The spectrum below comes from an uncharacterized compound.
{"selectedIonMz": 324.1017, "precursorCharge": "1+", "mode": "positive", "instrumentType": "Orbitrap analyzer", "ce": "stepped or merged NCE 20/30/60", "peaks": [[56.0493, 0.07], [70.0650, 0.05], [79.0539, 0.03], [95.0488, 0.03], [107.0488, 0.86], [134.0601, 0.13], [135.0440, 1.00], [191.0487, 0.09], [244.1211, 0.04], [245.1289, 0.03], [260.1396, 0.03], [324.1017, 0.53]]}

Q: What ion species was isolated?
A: [M+H]+
Q: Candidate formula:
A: C14H17N3O4S
Q: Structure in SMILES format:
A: CCn1cc(S(=O)(=O)NCc2ccc(C(=O)O)cc2)nc1C
Q: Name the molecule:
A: 4-[(1-ethyl-2-methyl-1H-imidazole-4-sulfonamido)methyl]benzoic acid
